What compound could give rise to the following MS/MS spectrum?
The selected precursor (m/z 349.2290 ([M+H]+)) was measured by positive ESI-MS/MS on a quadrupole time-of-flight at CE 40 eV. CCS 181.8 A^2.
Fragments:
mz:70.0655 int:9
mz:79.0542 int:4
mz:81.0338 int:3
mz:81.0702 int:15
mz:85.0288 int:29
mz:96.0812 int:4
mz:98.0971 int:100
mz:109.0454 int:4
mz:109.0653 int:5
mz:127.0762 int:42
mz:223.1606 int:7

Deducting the [M+H]+ adduct from the precursor gives 349.2290 - 1.0073 = 348.2217 Da.
Formula: C20H29FN2O2, +1.2 ppm, RDBE 7 (one of 21 candidates at 10 ppm).
Explaining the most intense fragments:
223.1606 C13H20FN2+, loss of C7H10O2
127.0762 C7H11O2+, loss of C13H19FN2
109.0653 C7H9O+, loss of C13H21FN2O
109.0454 C7H6F+, loss of C13H24N2O2; fluorobenzyl
98.0971 C6H12N+, loss of C14H18FNO2
85.0288 C4H5O2+, loss of C16H25FN2
81.0702 C6H9+, loss of C14H21FN2O2
79.0542 C6H7+, loss of C14H23FN2O2
70.0655 C4H8N+, loss of C16H22FNO2
Thus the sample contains N-[(2-fluorophenyl)methyl]-N-(1-methylpiperidin-4-yl)-3-(oxolan-2-yl)propanamide (C20H29FN2O2), drawn as CN1CCC(N(Cc2ccccc2F)C(=O)CCC2CCCO2)CC1.
